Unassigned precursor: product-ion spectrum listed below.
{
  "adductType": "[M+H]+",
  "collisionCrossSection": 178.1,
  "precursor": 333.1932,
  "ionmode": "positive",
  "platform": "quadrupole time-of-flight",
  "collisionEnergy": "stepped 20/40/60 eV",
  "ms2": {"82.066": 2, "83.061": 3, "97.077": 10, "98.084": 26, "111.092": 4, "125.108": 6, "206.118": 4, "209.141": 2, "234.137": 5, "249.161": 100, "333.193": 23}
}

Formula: C17H24N4O3
Groups: methoxy; tertiary amine; benzene ring; piperazine
Smiles: CN1CCN(CCOc2ccccc2OC)CC1c1nc(C)no1
